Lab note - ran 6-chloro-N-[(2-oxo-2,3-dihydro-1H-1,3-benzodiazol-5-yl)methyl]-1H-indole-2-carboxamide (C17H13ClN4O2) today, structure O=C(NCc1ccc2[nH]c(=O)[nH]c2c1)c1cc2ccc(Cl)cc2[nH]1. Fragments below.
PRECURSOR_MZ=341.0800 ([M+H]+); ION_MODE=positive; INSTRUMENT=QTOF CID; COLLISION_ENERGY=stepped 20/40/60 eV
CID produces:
92.050	4
119.061	2	C7H7N2+
123.000	3
135.056	5	C7H7N2O+
147.056	100	C8H7N2O+
150.011	2	C8H5ClN+
152.027	2	C8H7ClN+
164.083	25	C8H10N3O+
178.006	7	C9H5ClNO+
190.062	4	C9H8N3O2+
341.081	24	C17H14ClN4O2+
CCS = 197.1
